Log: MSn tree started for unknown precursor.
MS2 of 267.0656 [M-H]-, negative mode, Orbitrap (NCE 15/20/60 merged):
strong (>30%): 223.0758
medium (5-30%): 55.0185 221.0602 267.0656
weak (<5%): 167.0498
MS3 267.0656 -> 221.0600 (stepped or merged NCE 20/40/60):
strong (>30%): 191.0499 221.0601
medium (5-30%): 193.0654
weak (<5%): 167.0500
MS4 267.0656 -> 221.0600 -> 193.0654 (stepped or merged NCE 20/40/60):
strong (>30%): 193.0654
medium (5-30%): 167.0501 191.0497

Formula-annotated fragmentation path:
C16H11O4- -(CH2O2)-> C15H9O2- -(CO)-> C14H9O-
What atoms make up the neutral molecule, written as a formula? C16H12O4
Compound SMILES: O=C(O)CCC(=O)c1ccc2oc3ccccc3c2c1
Known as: Furobufen
